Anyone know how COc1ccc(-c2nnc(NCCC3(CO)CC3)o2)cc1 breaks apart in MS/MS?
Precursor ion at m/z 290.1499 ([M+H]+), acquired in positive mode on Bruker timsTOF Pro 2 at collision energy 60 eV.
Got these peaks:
#1 (76.0320,2) <C6H4+>
#2 (77.0396,30) <C6H5+>
#3 (79.0554,7) <C6H7+>
#4 (81.0705,2) <C6H9+>
#5 (90.0348,15)
#6 (92.0265,20) <C4H2N3+>
#7 (103.0425,40)
#8 (104.0500,8)
#9 (105.0450,2)
#10 (107.0499,3) <C7H7O+>
#11 (118.0294,7)
#12 (132.0454,4)
#13 (133.0529,100)
#14 (135.0447,2)
#15 (147.0555,3) <C8H7N2O+>
#16 (149.0717,4) <C8H9N2O+>
